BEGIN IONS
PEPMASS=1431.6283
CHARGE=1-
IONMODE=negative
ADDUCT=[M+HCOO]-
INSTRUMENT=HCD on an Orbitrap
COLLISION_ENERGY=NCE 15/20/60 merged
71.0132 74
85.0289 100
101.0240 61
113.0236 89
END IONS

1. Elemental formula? C63H102O33
2. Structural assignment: CC1OC(OC2C(OC(=O)C34CCC(C)(C)CC3C3=CCC5C6(C)CC(O)C(OC7OC(COC8OC(CO)C(O)C(O)C8O)C(O)C(O)C7O)C(CO)(CO)C6CCC5(C)C3(C)CC4O)OCC(O)C2O)C(O)C(O)C1OC1OCC(O)C(OC2OCC(O)(CO)C2O)C1O
3. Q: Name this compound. platycodin D3
4. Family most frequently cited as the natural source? Campanulaceae
